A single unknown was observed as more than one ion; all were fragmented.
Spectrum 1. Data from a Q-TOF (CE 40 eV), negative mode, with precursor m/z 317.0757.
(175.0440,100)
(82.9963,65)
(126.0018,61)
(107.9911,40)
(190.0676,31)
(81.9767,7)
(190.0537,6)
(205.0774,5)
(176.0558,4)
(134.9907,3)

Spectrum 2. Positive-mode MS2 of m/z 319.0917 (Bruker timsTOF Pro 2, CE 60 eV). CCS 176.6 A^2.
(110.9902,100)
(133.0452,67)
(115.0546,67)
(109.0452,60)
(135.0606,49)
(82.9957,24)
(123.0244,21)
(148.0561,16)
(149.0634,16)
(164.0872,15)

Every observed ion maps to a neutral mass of 318.0830 from 317.0757 as [M-H]-; 318.0844 from 319.0917 as [M+H]+.
Give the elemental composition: C16H15FN2O2S. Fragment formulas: from the [M+H]+ precursor, 135.0606 C9H8F+, 133.0452 C9H6F+, 115.0546 C9H7+, 110.9902 C5H3OS+, 109.0452 C7H6F+. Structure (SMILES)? CN1C(=O)CC(NC(=O)c2ccsc2)C1c1ccc(F)cc1.
